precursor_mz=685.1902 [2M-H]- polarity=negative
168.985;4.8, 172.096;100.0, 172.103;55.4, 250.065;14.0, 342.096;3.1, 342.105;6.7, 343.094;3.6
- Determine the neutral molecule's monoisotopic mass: 343.0987
- Based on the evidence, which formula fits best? C16H19ClFNO4
- Best-matching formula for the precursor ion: C32H37Cl2F2N2O8-
- functional_groups: carboxylic acid; amide; benzene ring; aryl fluoride; aryl chloride
- Connectivity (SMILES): O=C(O)CCN(CC1CCCO1)C(=O)Cc1c(F)cccc1Cl
- MS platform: Bruker timsTOF Pro 2
- Energy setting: 40 eV
- Collision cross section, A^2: 257.5
